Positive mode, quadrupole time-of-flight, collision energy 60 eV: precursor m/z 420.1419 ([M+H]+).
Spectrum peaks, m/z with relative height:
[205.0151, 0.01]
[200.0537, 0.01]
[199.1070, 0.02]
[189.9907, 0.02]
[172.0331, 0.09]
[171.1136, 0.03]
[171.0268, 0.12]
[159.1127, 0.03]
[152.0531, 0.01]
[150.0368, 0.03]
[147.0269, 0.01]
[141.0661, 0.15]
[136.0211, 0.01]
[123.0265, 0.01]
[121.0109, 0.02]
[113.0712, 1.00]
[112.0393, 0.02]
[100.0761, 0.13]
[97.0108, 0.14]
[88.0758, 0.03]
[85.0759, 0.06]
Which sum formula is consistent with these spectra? C20H25N3O3S2. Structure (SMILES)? CN(CC(=O)N1CCOCC1)C(=O)CN1CCc2sccc2C1c1cccs1.
